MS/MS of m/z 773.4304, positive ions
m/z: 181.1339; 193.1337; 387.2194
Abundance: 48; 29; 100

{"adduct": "[2M+H]+", "formula": "C21H27FN4O2", "smiles": "c12ccccc1C(NC(=O)NCC1CCCOC1c1ccnn1CC)C(F)C2", "instrument": "Bruker timsTOF Pro 2", "collision_energy": "40 eV", "ccs": "272.8"}
